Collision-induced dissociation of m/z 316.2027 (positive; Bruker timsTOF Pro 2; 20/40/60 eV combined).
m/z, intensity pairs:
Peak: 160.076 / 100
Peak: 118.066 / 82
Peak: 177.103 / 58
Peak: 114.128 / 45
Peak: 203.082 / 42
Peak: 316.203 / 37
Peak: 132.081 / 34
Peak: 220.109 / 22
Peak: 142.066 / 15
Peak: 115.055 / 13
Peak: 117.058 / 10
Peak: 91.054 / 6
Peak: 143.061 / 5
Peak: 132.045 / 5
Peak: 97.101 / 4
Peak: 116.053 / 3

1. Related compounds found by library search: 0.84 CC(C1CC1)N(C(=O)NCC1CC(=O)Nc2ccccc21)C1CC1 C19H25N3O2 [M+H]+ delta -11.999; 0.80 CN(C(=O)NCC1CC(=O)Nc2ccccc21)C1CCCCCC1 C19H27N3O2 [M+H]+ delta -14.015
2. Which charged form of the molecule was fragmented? [M+H]+
3. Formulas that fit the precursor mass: C15H26FN3O3 (-1.3 ppm), C18H25N3O2 (+2.4 ppm), C13H25F4N3O (+6.5 ppm), C13H23F2N7 (-9.1 ppm); 18 CHNOPSFCl formulas within 10 ppm
4. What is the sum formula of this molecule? C18H25N3O2
5. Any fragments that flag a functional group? 91.054 = benzyl/tropylium
6. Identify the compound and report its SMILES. CCCC1(CNC(=O)NCC2CC(=O)Nc3ccccc32)CC1
